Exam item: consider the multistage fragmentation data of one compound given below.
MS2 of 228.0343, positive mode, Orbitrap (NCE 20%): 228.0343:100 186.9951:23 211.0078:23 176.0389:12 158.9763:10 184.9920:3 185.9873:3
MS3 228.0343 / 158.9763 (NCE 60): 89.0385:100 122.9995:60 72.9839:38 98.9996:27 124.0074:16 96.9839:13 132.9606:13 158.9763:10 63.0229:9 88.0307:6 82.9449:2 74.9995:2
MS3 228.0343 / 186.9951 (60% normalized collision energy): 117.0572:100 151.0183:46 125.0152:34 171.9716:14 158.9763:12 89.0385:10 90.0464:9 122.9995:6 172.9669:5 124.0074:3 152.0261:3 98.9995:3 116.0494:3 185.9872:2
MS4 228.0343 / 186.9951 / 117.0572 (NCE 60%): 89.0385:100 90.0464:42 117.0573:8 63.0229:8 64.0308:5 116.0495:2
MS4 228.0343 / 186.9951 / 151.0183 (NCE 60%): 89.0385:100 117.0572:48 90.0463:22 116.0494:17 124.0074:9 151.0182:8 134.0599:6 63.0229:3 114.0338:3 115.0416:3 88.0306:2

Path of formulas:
C11H12Cl2N+, minus C4H7N gives C7H5Cl2+
C11H12Cl2N+, minus C3H5 gives C8H7Cl2N+, minus ClH gives C8H6ClN+
adduct	[M+H]+
formula	C11H11Cl2N
smiles	Clc1ccc(C23CNCC2C3)cc1Cl
name	Amitifadine
